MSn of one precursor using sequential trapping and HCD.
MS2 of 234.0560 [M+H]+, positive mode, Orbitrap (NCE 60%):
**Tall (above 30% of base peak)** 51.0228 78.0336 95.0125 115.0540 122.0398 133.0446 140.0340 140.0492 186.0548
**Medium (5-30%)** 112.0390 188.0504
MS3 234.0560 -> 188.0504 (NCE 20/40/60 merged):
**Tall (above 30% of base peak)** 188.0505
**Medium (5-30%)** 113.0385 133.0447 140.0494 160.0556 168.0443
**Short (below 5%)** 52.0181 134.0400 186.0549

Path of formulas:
C12H9FNO3+ -(CH2O2)-> C11H7FNO+
1. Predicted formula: C12H8FNO3
2. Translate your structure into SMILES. O=C(O)c1ccc(=O)n(-c2ccccc2F)c1
